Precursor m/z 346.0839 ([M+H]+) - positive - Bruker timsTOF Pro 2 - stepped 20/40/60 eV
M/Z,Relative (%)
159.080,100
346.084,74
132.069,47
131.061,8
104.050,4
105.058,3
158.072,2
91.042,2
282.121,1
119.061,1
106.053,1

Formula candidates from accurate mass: C9H17F5NO5P (+0.5 ppm), C13H13F2N3O6 (-1.8 ppm), C14H14F3N3O2S (+2.1 ppm), C13H25Cl2NOS2 (+3.4 ppm), C8H15Cl2F2N9 (-8.5 ppm); 98 CHNOPSFCl formulas within 10 ppm
Anyone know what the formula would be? C14H14F3N3O2S
What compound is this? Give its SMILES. O=S(=O)(CC1(C(F)(F)F)CC1)Nc1cccc(-n2ccnc2)c1
